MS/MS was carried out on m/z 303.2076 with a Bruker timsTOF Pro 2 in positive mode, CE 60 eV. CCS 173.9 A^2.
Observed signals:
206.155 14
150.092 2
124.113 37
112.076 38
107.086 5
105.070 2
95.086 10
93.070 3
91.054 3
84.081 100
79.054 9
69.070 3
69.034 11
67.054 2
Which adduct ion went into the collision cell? [M+H]+. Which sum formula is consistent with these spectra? C18H26N2O2. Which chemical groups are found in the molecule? amide; piperidine; pyrrolidine. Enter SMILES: C1C2CC=CCC2CN1C(=O)C1CCCN(C(=O)C2CC2)C1.
